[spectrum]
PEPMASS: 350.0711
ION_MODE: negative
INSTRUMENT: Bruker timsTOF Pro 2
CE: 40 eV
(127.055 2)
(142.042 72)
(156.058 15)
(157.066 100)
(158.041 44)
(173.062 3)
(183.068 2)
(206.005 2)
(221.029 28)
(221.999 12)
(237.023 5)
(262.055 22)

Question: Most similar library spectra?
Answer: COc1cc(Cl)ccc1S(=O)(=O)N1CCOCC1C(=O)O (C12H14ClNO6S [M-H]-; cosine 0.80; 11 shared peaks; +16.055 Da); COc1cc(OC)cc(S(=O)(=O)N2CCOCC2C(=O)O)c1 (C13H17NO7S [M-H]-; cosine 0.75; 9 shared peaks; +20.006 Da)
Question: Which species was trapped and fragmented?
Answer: [M-H]-
Question: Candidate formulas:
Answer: C16H17NO6S (+2.0 ppm), C12H17NO11 (-5.1 ppm), C12H19ClFN5S2 (+8.4 ppm), C12H19ClN3O5P (+9.4 ppm); 105 CHNOPSFCl formulas within 10 ppm
Question: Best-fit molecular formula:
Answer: C16H17NO6S
Question: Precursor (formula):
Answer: C16H16NO6S-
Question: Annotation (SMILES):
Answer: COc1ccc(S(=O)(=O)N2CCOCC2C(=O)O)c2ccccc12
